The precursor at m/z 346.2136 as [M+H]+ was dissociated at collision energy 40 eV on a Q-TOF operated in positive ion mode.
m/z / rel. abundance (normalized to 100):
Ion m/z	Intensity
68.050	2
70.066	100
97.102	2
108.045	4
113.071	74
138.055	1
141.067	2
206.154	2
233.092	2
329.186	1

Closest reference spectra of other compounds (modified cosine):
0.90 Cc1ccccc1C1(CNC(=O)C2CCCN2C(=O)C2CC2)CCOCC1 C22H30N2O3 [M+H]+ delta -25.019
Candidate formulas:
C14H30F3N3OS (+0.4 ppm), C12H27N9OS (+1.1 ppm), C19H27N3O3 (+3.1 ppm), C16H28F5NO (-8.1 ppm), C24H27NO (-8.5 ppm); 26 CHNOPSFCl formulas within 10 ppm
Predicted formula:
C19H27N3O3
Diagnostic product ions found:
70.066 = pyrrolinium (proline/pyrrolidine immonium)
RDBE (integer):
8
SMILES:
NC(=O)N1CCCC1C(=O)Nc1ccc(OCC2CCCCC2)cc1
Identify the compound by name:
(2S)-N2-[4-(cyclohexylmethoxy)phenyl]pyrrolidine-1,2-dicarboxamide
